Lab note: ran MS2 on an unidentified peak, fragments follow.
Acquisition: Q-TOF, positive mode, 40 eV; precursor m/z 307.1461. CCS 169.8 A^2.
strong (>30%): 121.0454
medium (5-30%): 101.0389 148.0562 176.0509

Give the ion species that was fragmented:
[M+H]+
Write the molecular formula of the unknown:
C16H19FN2O3
What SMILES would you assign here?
COCC1CN(Cc2coc(-c3ccc(F)cc3)n2)CCO1
